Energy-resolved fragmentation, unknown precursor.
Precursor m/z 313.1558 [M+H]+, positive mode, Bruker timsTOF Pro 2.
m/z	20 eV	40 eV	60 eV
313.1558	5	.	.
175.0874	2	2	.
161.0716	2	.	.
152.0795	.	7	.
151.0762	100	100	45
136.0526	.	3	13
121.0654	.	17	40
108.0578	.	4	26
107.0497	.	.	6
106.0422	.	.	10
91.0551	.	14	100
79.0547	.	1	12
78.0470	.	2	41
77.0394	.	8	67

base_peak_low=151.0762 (C9H11O2+); base_peak_high=91.0551 (C7H7+)
1. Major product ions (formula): 151.0762 C9H11O2+; 136.0526 C8H8O2+; 121.0654 C8H9O+; 108.0578 C7H8O+; 91.0551 C7H7+; 79.0547 C6H7+; 78.0470 C6H6+; 77.0394 C6H5+
2. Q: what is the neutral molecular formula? C18H20N2O3
3. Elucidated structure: COc1cc(CNc2ccc3c(c2)C(=O)NCC3)cc(OC)c1
